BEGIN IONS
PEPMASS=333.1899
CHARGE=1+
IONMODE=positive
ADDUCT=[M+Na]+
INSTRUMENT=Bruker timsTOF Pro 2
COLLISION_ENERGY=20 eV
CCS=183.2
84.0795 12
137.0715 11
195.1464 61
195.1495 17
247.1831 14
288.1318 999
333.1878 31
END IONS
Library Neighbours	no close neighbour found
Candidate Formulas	C15H26N4O3 (+0.6 ppm), C10H27ClN8O (+3.4 ppm), C9H27N8O2P (+3.9 ppm), C15H29ClF2N2 (+6.3 ppm), C11H22N10O (+9.3 ppm); 14 CHNOPSFCl formulas within 10 ppm
Formula	C15H26N4O3
Smiles	CCNC(=O)NC(=O)CN1CCCCC1C(=O)N1CCCC1
